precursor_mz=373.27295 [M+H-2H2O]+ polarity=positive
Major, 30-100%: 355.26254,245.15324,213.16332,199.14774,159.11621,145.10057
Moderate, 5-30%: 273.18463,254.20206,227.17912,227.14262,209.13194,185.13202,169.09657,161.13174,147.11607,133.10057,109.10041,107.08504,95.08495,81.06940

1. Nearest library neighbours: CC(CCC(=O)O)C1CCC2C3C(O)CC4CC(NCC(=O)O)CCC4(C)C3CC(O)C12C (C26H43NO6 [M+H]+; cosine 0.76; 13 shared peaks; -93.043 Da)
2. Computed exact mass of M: 408.2876
3. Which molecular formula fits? C24H40O5
4. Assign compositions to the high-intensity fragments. 355.26254 C24H35O2+, 245.15324 C16H21O2+, 213.16332 C16H21+, 159.11621 C12H15+, 145.10057 C11H13+
5. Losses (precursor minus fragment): H2O (water) to 355.26254
6. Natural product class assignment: Terpenoids > Steroids
7. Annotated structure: CC(CCC(=O)O)C1CCC2C3C(O)CC4CC(O)CCC4(C)C3CC(O)C12C
8. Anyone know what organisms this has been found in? Homo sapiens, Caenorhabditis elegans
9. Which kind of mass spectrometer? Orbitrap ID-X
10. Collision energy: 30% (normalized)
